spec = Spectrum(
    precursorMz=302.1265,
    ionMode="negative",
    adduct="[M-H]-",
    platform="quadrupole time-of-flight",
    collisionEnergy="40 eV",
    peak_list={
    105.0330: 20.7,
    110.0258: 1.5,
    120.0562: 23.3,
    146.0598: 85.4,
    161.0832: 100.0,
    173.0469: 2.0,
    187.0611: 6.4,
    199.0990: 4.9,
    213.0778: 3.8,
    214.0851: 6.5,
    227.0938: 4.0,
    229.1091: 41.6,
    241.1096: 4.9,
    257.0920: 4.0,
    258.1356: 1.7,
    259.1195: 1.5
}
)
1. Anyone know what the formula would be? C14H17N5O3
2. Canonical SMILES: Cc1nn(C)c2ncc(NC(=O)NC3(C)CCOC3=O)cc12
3. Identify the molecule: 3-{1,3-dimethyl-1H-pyrazolo[3,4-b]pyridin-5-yl}-1-(3-methyl-2-oxooxolan-3-yl)urea
